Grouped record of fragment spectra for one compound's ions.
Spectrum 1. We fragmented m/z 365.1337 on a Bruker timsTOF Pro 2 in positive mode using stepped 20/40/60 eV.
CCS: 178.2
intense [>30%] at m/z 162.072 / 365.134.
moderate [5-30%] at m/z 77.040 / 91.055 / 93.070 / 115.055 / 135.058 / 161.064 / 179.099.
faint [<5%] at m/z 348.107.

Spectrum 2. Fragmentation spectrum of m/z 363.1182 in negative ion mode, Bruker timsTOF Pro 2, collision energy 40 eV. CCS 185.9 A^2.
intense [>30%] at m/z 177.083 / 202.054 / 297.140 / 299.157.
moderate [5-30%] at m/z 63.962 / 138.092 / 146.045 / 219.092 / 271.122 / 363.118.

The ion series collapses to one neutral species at 364.1264 from 365.1337 as [M+H]+, 364.1255 from 363.1182 as [M-H]-.
Which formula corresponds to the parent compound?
C18H21FN2O3S
Determine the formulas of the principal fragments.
from the [M+H]+ precursor, 348.107 C18H19FNO3S+, 179.099 C10H12FN2+, 162.072 C10H9FN+, 161.064 C7H13O2S+
What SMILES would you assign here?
O=C(NCCc1c[nH]c2cc(F)ccc12)C1CC12CCS(=O)(=O)CC2
